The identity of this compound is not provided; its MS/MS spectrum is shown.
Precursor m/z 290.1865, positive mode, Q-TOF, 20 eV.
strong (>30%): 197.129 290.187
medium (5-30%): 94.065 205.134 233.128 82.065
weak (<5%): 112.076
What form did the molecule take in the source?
[M+H]+
Monoisotopic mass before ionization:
289.1790
What's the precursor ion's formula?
C16H24N3O2+
Assign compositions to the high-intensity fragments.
233.128 C13H17N2O2+; 205.134 C12H17N2O+; 197.129 C10H17N2O2+; 94.065 C6H8N+; 82.065 C5H8N+
Annotate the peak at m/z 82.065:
C5H8N+
The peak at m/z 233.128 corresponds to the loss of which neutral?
C3H7N
What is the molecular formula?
C16H23N3O2
Degrees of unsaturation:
7
What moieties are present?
amide, alcohol, tertiary amine, pyridine, piperidine
Report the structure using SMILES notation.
O=C(NC1CC1)C(O)C1CCN(Cc2cccnc2)CC1
Identify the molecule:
N-cyclopropyl-2-hydroxy-2-{1-[(pyridin-3-yl)methyl]piperidin-4-yl}acetamide
